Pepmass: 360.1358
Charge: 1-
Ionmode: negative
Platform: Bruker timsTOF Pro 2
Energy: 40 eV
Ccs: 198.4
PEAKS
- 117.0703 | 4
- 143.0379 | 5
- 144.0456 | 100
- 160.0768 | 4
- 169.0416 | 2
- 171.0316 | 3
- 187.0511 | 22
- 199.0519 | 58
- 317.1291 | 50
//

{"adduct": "[M-H]-", "neutral_mass": "361.1426", "precursor_ion": "C21H18N3O3-", "formula": "C21H19N3O3", "smiles": "c1(C(=O)N2CC(C(N)=O)C(c3ccccc3)C2)c[nH]c(=O)c2ccccc12"}
